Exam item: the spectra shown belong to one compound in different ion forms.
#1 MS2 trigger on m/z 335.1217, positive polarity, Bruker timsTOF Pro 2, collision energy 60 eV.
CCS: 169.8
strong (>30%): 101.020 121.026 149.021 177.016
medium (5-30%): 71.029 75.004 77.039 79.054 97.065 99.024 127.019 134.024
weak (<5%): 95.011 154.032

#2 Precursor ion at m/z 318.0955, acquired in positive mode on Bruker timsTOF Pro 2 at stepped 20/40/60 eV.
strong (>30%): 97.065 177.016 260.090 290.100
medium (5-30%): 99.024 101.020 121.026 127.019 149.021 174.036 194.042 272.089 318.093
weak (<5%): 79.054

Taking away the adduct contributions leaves 334.1144 from 335.1217 as [M+H]+, 334.1148 from 318.0955 as [M+H-NH3]+.
Q: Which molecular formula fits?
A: C14H17F3N2O4
Q: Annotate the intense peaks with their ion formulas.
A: from the [M+H-NH3]+ precursor, 290.100 C13H15F3NO3+, 260.090 C12H13F3NO2+, 177.016 C7H4F3O2+, 101.020 C5H3F2+, 97.065 C6H9O+
Q: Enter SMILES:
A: Cc1cc(C(=O)NCC2(C(N)=O)CCOCC2)c(C(F)(F)F)o1
